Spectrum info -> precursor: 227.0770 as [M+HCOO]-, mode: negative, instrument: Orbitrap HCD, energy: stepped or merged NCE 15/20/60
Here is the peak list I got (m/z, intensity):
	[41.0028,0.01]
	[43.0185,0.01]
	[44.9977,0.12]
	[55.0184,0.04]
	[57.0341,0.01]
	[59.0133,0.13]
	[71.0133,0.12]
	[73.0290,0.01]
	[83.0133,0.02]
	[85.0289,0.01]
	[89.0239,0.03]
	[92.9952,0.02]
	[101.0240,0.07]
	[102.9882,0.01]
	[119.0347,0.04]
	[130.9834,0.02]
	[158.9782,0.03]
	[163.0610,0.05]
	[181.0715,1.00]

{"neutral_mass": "182.0790", "precursor_ion": "C7H15O8-", "fragments": "181.0715 C6H13O6-; 163.0610 C6H11O5-; 101.0240 C4H5O3-; 71.0133 C3H3O2-; 59.0133 C2H3O2-", "neutral_losses": "CH2O2 (formic acid from the adduct) to 181.0715", "formula": "C6H14O6", "class": "Organooxygen compounds / Carbohydrates and carbohydrate conjugates", "np_class": "Carbohydrates > Saccharides", "smiles": "C(O)C(O)C(O)C(O)C(O)CO", "reported_from": "Theonella swinhoei, Aronia melanocarpa, Schefflera bodinieri, among others"}
